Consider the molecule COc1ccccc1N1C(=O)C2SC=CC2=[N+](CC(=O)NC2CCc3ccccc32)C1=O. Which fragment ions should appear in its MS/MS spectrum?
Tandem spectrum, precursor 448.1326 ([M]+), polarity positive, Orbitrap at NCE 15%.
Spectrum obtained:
117.0693 605 C9H9+
287.0487 47 C14H11N2O3S+
315.0435 999 C15H11N2O4S+
332.0699 514 C15H14N3O4S+
